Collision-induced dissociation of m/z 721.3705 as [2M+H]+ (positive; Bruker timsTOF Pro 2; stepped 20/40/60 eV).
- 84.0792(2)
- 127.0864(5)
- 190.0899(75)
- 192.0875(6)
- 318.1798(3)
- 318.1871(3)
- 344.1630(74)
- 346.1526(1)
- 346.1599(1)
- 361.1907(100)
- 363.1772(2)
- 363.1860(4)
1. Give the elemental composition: C15H28N4O4S
2. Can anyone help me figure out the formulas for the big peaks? 361.1907 C15H29N4O4S+, 344.1630 C15H26N3O4S+, 190.0899 C8H16NO2S+
3. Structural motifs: amide; sulfonamide; urea; piperidine
4. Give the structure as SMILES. CCCCC(C(=O)N1CCC(NC(N)=O)CC1)N1CCCS1(=O)=O
